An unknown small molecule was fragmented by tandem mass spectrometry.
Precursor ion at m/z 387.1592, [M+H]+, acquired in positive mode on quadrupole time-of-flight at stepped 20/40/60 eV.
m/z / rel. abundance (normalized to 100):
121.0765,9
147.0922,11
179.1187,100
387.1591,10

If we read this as [M+H]+, the neutral should be 387.1592 - 1.0073 = 386.1519 Da.
formula_candidates=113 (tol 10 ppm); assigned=C20H23ClN4O2; error=+2.5 ppm; rdbe=11
So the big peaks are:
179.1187 C10H15N2O+, loss of C10H9ClN2O
147.0922 C9H11N2+, loss of C11H13ClN2O2
121.0765 C7H9N2+, loss of C13H15ClN2O2
Fragment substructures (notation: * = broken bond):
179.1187 *C1CCCc2cn(CCOC)nc21
147.0922 *CCn1cc2c(n1)C(*)CCC2
121.0765 *C1CCCc2cn(*)nc21
The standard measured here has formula C20H23ClN4O2 and structure COCCn1cc2c(n1)C(NC(=O)Cc1c[nH]c3ccc(Cl)cc13)CCC2.
